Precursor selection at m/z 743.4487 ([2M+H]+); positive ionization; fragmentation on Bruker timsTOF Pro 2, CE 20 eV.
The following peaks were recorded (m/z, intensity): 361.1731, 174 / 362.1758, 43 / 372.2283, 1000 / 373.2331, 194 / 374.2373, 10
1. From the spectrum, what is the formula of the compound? C21H29N3O3
2. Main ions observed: 372.2283 C21H30N3O3+
